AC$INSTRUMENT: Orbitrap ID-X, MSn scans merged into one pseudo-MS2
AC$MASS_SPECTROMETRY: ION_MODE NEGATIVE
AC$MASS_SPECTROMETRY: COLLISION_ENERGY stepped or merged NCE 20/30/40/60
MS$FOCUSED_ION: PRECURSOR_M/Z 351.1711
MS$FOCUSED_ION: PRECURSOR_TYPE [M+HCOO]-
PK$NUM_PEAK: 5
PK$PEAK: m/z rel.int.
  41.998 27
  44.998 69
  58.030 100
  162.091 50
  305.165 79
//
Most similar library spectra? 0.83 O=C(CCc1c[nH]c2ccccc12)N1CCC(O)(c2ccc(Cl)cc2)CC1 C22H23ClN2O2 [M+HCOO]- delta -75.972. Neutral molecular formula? C20H22N2O. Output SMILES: c1ccccc1CCCC(=O)NCc1ccc2[nH]c(C)cc2c1.
